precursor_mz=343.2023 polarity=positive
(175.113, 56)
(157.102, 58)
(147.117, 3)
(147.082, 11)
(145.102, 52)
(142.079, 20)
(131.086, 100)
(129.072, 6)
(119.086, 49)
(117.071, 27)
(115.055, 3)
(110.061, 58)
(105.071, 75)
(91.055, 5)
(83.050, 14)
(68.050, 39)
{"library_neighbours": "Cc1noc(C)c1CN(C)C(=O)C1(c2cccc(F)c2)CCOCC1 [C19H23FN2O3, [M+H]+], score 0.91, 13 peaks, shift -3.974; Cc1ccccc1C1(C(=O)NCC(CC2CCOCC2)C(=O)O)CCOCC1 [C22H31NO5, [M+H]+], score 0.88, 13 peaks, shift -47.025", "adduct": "[M+H]+", "neutral_mass": "342.1943", "candidate_formulas": "C20H26N2O3 (+2.0 ppm), C18H31O4P (-2.8 ppm), C11H31N6O2PS (-4.8 ppm), C10H30N8OS2 (-9.9 ppm); 40 CHNOPSFCl formulas within 10 ppm", "formula": "C20H26N2O3", "groups": "amide, benzene ring", "smiles": "Cc1ccccc1C1(C(=O)N(C)Cc2c(C)noc2C)CCOCC1", "name": "N-[(3,5-dimethyl-1,2-oxazol-4-yl)methyl]-N-methyl-4-(2-methylphenyl)oxane-4-carboxamide", "instrument": "Bruker timsTOF Pro 2", "collision_energy": "40 eV", "ccs": "177.3"}
